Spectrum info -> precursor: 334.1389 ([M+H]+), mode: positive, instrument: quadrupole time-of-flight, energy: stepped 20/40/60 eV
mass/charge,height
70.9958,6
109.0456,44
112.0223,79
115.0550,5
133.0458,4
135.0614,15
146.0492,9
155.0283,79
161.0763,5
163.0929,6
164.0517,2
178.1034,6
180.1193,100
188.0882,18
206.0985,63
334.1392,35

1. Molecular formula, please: C17H20FN3OS
2. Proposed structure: Cc1nc(CNC(=O)N2CCCC2Cc2cccc(F)c2)cs1
